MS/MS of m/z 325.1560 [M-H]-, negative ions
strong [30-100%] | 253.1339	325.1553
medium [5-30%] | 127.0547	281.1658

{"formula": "C19H22N2O3", "smiles": "O=C(O)CCN1CCCC(NC(=O)c2ccc3ccccc3c2)C1", "name": "3-[3-(naphthalene-2-amido)piperidin-1-yl]propanoic acid", "instrument": "Bruker timsTOF Pro 2", "collision_energy": "stepped 20/40/60 eV", "ccs": "200.9"}
